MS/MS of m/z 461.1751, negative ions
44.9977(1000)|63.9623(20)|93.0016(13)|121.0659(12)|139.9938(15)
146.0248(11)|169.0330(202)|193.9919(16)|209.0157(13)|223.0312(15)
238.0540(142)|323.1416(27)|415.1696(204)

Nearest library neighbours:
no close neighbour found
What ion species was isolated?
[M+HCOO]-
Proposed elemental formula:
C22H28N2O4S
Precursor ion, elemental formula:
C23H29N2O6S-
Canonical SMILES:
CCS(=O)(=O)c1ccc(C(C)NC(=O)N2CCCc3cc(OC)ccc3C2)cc1
Which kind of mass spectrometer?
Orbitrap ID-X, MSn scans merged into one pseudo-MS2
Energy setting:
NCE 15/20/40/60 merged
